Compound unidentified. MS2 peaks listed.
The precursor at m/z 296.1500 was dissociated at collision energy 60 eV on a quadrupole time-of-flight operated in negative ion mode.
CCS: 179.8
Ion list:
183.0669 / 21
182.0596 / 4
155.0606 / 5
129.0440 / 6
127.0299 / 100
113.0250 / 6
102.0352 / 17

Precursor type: [M-H]-. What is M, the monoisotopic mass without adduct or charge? 297.1590. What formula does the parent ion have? C16H18N5O-. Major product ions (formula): 183.0669 C10H7N4-; 155.0606 C10H7N2-; 102.0352 C7H4N-. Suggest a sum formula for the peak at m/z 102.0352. C7H4N-. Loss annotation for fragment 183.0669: C6H11NO. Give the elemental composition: C16H19N5O. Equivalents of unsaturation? 10. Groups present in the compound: amide; nitrile; benzene ring. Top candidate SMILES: n1(CC(=O)NCC(C)C)c(C)nnc1-c1cccc(C#N)c1.
